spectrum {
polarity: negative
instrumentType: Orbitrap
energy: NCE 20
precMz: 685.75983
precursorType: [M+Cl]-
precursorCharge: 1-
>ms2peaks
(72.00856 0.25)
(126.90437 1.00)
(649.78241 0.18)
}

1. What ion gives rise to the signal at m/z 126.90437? I-
2. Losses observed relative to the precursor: ClH (hydrogen chloride) to 649.78241
3. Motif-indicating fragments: 126.90437 = iodide
4. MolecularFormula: C15H12I3NO4
5. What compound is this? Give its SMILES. NC(Cc1cc(I)c(Oc2ccc(O)c(I)c2)c(I)c1)C(=O)O
6. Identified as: liothyronine
7. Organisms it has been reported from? Homo sapiens
